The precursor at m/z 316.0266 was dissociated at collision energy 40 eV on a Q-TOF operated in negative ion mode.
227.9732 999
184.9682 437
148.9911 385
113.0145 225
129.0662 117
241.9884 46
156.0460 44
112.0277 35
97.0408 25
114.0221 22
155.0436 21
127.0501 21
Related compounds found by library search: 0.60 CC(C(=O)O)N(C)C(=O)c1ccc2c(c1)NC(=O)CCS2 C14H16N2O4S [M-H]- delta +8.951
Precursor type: [M-H]-
From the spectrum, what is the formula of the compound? C12H13Cl2N3O3
Write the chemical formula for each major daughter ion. 241.9884 C9H6Cl2N3O-, 227.9732 C8H4Cl2N3O-, 148.9911 C7H2ClN2-
Deduced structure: COCC(O)CNc1nc(-c2cc(Cl)cc(Cl)c2)no1
